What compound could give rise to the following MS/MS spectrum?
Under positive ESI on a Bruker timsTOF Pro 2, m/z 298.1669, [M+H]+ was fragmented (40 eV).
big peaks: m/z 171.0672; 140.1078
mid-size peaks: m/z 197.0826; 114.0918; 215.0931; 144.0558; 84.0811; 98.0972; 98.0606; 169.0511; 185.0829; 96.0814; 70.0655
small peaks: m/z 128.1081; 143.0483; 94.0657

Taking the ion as [M+H]+, the neutral mass is 298.1669 - 1.0073 = 297.1596 Da.
A 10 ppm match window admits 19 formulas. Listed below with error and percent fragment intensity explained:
C16H19N5O +2.2 ppm, 100%
C8H23N7O3S +4.4 ppm, 98%
C15H23NO5 +6.7 ppm, 94%
Result: C16H19N5O (+2.2 ppm, RDBE 10). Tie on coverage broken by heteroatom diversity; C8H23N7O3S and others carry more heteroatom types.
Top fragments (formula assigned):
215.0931 C11H11N4O+, loss of C5H9N
197.0826 C11H9N4+, loss of C5H11NO
171.0672 C9H7N4+, loss of C7H13NO
140.1078 C8H14NO+, loss of C8H6N4
114.0918 C6H12NO+, loss of C10H8N4
Substructures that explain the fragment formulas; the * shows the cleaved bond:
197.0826 *CC(*)CNc1nc2ccccn2c1C#N
171.0672 *CNc1nc2ccccn2c1C#N
140.1078 *CC1CN(C2CC2)CCO1
114.0918 *CN(CCO*)C1CC1
On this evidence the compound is 2-{[(4-cyclopropylmorpholin-2-yl)methyl]amino}imidazo[1,2-a]pyridine-3-carbonitrile (C16H19N5O), SMILES N#Cc1c(NCC2CN(C3CC3)CCO2)nc2ccccn12.
